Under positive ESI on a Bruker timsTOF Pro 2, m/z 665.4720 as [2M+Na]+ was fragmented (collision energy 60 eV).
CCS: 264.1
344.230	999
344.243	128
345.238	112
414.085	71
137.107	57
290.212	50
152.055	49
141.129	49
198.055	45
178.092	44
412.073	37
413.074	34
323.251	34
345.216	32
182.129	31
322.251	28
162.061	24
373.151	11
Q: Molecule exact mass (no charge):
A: 321.2416
Q: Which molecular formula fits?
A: C18H31N3O2
Q: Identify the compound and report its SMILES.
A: COCC1(CNC(=O)C(C)c2c(C)nn(C)c2C)CCCCC1
Q: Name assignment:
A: N-{[1-(methoxymethyl)cyclohexyl]methyl}-2-(1,3,5-trimethyl-1H-pyrazol-4-yl)propanamide
